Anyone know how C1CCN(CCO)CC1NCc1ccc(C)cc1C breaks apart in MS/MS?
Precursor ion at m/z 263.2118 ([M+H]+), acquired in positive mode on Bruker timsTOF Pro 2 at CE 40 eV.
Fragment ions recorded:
74.0601/4;
77.0389/2;
84.0807/25;
91.0544/15;
93.0700/2;
100.0756/19;
103.0551/4;
104.0606/2;
110.0967/5;
117.0700/5;
119.0859/100;
126.0914/2;
128.1074/95
